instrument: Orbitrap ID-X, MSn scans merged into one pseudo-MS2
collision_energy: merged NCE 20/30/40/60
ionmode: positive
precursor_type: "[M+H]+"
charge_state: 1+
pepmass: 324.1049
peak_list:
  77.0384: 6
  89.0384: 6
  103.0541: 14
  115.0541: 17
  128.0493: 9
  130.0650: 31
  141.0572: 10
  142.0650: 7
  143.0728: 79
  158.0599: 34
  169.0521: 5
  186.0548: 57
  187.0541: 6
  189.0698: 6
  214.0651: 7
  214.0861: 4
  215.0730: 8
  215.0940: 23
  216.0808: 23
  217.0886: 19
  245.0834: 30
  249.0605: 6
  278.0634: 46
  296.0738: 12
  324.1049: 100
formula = C19H17NO2S
precursor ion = C19H18NO2S+
diagnostic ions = 77.0384 = phenyl
smiles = CCOC(=O)c1cc2ccccc2nc1CSc1ccccc1
